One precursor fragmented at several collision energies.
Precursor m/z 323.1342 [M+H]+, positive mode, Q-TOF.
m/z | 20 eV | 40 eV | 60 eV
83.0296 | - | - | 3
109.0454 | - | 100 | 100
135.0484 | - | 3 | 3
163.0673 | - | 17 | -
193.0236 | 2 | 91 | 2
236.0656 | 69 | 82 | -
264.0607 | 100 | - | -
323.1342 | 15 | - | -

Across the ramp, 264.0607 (C12H11FN3OS+) is the base peak at the low end and 109.0454 (C7H6F+) at the high end.
fragments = 264.0607 C12H11FN3OS+; 236.0656 C11H11FN3S+; 193.0236 C9H6FN2S+; 109.0454 C7H6F+
formula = C15H19FN4OS
smiles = CC(C)NC(=O)CN(C)c1nnc(Cc2ccc(F)cc2)s1
name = 2-({5-[(4-fluorophenyl)methyl]-1,3,4-thiadiazol-2-yl}(methyl)amino)-N-(propan-2-yl)acetamide
